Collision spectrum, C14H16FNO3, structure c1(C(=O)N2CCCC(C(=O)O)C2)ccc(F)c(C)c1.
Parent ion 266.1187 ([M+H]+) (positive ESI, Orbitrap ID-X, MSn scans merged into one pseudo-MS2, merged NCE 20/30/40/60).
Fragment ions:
<mz>57.0135 59.0291 63.0228 83.0291 84.0805 89.0385 109.0447 112.0318 112.0754 127.0552 137.0396 220.1131 248.1078 266.1183</mz>
<intensity>256 83 109 575 35 47 1000 28 69 70 842 26 75 99</intensity>
